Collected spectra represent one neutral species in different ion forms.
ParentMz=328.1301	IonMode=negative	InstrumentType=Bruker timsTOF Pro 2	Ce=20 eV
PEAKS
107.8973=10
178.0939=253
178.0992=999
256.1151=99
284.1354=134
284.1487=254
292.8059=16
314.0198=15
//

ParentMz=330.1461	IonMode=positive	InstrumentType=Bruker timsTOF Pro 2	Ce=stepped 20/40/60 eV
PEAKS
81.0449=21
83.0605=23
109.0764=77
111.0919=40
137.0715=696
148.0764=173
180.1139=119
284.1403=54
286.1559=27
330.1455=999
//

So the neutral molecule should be 329.1374 from 328.1301 as [M-H]-, 329.1388 from 330.1461 as [M+H]+.
What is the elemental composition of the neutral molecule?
C17H19N3O4
Determine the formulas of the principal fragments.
from the [M+H]+ precursor, 284.1403 C16H18N3O2+; 180.1139 C9H14N3O+; 148.0764 C9H10NO+; 137.0715 C7H9N2O+; 109.0764 C6H9N2+
Structure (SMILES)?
CCc1cc(C(=O)N2CCOc3ccccc3C2C(=O)O)n(C)n1
Structure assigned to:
4-(3-ethyl-1-methyl-1H-pyrazole-5-carbonyl)-2,3,4,5-tetrahydro-1,4-benzoxazepine-5-carboxylic acid
